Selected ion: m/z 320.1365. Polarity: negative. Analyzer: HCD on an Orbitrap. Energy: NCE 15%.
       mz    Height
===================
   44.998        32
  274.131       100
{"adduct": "[M+HCOO]-", "neutral_mass": "275.1382", "candidate_formulas": "C13H17N5O2 (+0.3 ppm), C13H25NOS2 (+2.0 ppm), C10H21ClF3N3 (+2.5 ppm), C10H18FN5O3 (-3.9 ppm), C8H17F4N5O (+5.0 ppm); 7 CHNOPSFCl formulas within 5 ppm", "formula": "C13H17N5O2", "name": "(1R,2R,4S)-4-(3-methyl-1,2,4-oxadiazol-5-yl)-2-{[(pyrazin-2-yl)amino]methyl}cyclopentan-1-ol", "smiles": "Cc1noc(C2CC(O)C(CNc3cnccn3)C2)n1"}
